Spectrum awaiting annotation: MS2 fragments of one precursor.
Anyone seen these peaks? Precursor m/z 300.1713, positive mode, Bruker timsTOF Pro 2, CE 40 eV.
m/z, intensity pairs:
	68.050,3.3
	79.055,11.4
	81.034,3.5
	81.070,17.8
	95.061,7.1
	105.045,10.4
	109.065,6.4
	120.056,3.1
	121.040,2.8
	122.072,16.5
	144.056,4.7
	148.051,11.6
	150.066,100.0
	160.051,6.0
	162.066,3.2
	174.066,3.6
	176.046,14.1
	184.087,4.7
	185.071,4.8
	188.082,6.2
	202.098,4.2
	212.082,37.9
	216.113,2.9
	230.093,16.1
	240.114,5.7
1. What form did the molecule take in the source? [M+H]+
2. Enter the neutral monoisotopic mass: 299.1634
3. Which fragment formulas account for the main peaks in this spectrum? 212.082 C12H10N3O+, 150.066 C7H8N3O+, 81.070 C6H9+
4. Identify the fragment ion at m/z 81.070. C6H9+
5. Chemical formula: C17H21N3O2
6. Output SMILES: CC(C)n1nc(-c2ccco2)cc1NC(=O)C1CC12CCC2
